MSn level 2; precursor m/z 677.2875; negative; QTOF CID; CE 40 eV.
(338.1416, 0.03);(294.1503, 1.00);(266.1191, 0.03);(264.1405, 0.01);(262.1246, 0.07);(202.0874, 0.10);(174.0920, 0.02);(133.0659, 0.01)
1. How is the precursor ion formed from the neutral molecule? [2M-H]-
2. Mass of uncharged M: 339.1471
3. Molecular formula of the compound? C20H21NO4
4. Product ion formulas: 338.1416 C20H20NO4-; 294.1503 C19H20NO2-; 262.1246 C18H16NO-; 202.0874 C12H12NO2-
5. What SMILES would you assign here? COc1cccc(C2CCCN2C(=O)c2cccc(CC(=O)O)c2)c1
